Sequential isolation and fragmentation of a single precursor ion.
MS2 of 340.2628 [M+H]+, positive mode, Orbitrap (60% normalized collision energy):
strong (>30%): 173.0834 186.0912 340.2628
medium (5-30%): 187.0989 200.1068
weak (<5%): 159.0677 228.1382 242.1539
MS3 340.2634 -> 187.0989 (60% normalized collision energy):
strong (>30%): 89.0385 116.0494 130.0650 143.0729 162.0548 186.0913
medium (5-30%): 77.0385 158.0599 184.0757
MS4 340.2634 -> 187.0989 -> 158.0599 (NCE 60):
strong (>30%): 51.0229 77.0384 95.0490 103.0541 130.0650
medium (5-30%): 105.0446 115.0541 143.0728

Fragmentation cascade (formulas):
C23H34NO+ -(C11H21)-> C12H13NO+ -(C2H5)-> C10H8NO+
Question: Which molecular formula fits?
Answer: C23H33NO
Question: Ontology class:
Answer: Organoheterocyclic compounds / Quinolines and derivatives
Question: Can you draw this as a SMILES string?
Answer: CCCCC=CCCCCCCCc1cc(=O)c2ccccc2n1C
Question: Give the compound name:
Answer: Evocarpine
